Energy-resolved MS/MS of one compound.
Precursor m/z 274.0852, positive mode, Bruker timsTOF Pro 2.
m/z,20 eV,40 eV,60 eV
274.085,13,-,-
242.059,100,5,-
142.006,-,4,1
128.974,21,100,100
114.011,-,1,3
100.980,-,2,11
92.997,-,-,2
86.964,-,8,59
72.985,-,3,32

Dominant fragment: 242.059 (C11H13ClNO3+) at low energy, 128.974 (C5H2ClO2+) at high energy.
Precursor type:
[M+H]+
Annotate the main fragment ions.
242.059 C11H13ClNO3+; 128.974 C5H2ClO2+; 100.980 C4H2ClO+; 72.985 C3H2Cl+
Formula:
C12H16ClNO4
Inferred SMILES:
COCC1CC(OC)CN1C(=O)c1ccoc1Cl
